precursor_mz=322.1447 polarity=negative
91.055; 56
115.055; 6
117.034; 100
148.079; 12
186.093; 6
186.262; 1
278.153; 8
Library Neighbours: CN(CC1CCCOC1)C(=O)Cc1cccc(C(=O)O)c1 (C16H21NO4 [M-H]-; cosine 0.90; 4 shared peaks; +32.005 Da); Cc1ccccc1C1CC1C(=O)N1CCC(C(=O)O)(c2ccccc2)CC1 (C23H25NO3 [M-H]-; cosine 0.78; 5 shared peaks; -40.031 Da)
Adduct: [M-H]-
Neutral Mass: 323.1521
Candidate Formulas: C20H21NO3 (-0.5 ppm), C13H21N7OS (-2.6 ppm), C17H22FNO4 (-4.1 ppm), C10H19F6N5 (-7.7 ppm); 33 CHNOPSFCl formulas within 10 ppm
Formula: C20H21NO3
Fragments: 278.153 C19H20NO-, 186.093 C12H12NO-, 148.079 C9H10NO-, 117.034 C8H5O-, 115.055 C9H7-, 91.055 C7H7-
Rdbe: 11
Groups: carboxylic acid; amide; benzene ring; pyrrolidine
Smiles: O=C(O)c1cccc(CC(=O)N2CCC(Cc3ccccc3)C2)c1
Instrument: Bruker timsTOF Pro 2
Collision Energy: 40 eV
Ccs: 189.7
